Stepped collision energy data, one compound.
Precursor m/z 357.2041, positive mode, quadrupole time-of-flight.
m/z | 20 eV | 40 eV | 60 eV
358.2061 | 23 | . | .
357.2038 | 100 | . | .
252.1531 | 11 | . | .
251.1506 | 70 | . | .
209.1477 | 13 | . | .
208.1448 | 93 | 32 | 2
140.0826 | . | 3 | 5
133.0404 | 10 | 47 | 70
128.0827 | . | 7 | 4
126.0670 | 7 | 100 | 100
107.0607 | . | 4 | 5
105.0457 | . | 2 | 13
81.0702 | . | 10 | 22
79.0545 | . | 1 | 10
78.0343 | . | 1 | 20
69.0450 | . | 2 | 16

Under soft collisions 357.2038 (C18H25N6O2+) leads; under hard collisions 126.0670 (C5H8N3O+) leads.
{"adduct": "[M+H]+", "fragments": "251.1506 C12H19N4O2+; 208.1448 C11H18N3O+; 133.0404 C7H5N2O+; 126.0670 C5H8N3O+; 105.0457 C6H5N2+; 81.0702 C6H9+; 79.0545 C6H7+; 78.0343 C5H4N+", "formula": "C18H24N6O2", "smiles": "Cn1c(C#N)ccc1C(=O)NC1CCCCC1Cc1nn(C)c(=O)n1C"}
